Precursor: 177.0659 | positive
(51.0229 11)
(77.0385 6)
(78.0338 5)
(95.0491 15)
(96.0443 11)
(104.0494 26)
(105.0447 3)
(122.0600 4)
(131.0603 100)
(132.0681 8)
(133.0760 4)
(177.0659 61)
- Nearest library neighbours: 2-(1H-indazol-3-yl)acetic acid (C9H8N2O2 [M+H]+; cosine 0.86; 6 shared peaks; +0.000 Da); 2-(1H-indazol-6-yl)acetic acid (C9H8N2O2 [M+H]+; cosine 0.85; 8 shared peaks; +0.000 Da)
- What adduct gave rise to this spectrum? [M+H]+
- Which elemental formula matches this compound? C9H8N2O2
- What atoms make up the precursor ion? C9H9N2O2+
- Candidate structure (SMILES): O=C(O)Cc1c[nH]c2ncccc12
- Instrument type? Orbitrap ID-X, MSn scans merged into one pseudo-MS2
- CE: merged NCE 20/40/45/60
